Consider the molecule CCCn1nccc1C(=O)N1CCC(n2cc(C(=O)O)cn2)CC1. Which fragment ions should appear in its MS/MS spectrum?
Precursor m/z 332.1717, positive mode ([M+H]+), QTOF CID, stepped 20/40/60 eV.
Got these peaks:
above 30% of base peak: 95.0247 [C4H3N2O+],137.0714 [C7H9N2O+],314.1620 [C16H20N5O2+],332.1724 [C16H22N5O3+] | 5-30%: 84.0815 [C5H10N+],124.0510 [C5H6N3O+],178.0979 [C9H12N3O+],220.1449 [C12H18N3O+],272.1146 [C13H14N5O2+] | below 5%: 110.0608 [C6H8NO+],222.0873 [C10H12N3O3+],290.1253 [C13H16N5O3+]
